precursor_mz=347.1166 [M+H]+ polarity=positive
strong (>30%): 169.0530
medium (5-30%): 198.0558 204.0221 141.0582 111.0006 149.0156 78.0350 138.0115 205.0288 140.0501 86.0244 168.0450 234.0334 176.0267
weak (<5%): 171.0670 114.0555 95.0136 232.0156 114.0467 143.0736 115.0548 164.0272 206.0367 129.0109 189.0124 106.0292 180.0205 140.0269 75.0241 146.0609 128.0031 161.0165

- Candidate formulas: C18H19ClN2O3 (+2.6 ppm), C17H19N2O4P (+3.1 ppm), C14H17F3N4OS (+5.2 ppm), C22H19O2P (-8.5 ppm), C8H23ClN8OS2 (-9.1 ppm); 92 CHNOPSFCl formulas within 10 ppm
- What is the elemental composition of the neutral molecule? C18H19ClN2O3
- Functional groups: amide, benzene ring, pyridine, pyrrolidine, aryl chloride
- Output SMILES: CCOC1CCN(C(=O)c2ccc(Oc3ccccc3Cl)nc2)C1
- Compound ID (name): 2-(2-chlorophenoxy)-5-[(3S)-3-ethoxypyrrolidine-1-carbonyl]pyridine
- Which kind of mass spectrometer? Bruker timsTOF Pro 2
- Energy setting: 60 eV
- Collision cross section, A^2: 186.3
